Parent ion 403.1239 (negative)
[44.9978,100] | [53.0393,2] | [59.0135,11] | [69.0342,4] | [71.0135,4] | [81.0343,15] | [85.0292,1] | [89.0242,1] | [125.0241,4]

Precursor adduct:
[M+HCOO]-
Formulas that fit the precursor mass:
C16H22O9 (-1.9 ppm), C11H19N8O4P (-2.8 ppm), C13H22F3N2O4P (-3.4 ppm); 45 CHNOPSFCl formulas within 5 ppm
Empirical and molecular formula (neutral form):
C16H22O9
Class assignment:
Organic oxygen compounds > Organooxygen compounds > Carbohydrates and carbohydrate conjugates
Which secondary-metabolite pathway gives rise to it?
Terpenoids; Monoterpenoids
Which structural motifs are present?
lactone; alcohol; glycoside
2D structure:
C=CC1C(OC2OC(CO)C(O)C(O)C2O)OC=C2C(=O)OCCC21
Name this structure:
Sweroside
Natural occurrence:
Swertia japonica, Lonicera japonica, Gentiana lutea, among others
Which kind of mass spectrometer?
Orbitrap ID-X
Collision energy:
NCE 60
